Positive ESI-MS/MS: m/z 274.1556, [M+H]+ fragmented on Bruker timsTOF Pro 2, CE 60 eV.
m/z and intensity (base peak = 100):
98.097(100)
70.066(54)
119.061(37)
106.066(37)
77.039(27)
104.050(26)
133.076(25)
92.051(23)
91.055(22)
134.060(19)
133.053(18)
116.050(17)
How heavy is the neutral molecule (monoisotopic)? 273.1477. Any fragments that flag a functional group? 91.055 = benzyl/tropylium, 77.039 = phenyl. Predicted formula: C15H19N3O2. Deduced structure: C(C)N(CC(=O)Nc1ccc2c(c1)CC(=O)N2)C1CC1. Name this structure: 2-[cyclopropyl(ethyl)amino]-N-(2-oxo-2,3-dihydro-1H-indol-5-yl)acetamide.
